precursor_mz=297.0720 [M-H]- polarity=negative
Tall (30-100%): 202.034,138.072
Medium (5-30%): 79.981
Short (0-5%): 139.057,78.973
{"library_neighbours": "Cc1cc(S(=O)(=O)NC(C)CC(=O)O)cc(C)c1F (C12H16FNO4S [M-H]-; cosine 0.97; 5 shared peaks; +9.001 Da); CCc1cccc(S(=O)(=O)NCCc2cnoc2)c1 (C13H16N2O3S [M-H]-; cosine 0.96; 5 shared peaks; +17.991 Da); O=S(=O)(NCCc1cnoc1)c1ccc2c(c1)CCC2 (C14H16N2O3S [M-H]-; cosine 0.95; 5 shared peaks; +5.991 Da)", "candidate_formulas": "C21H11FO (-0.4 ppm), C13H15FN2O3S (+1.8 ppm), C13H10N6O3 (-7.3 ppm), C13H12F2N2O4 (+9.3 ppm); 52 CHNOPSFCl formulas within 10 ppm", "formula": "C13H15FN2O3S", "fragments": "202.034 C8H9FNO2S-, 79.981 H2NO2S-", "smiles": "S(=O)(=O)(NCCc1cnoc1)c1cc(C)c(F)c(C)c1", "instrument": "Bruker timsTOF Pro 2", "collision_energy": "40 eV", "ccs": "162.8"}
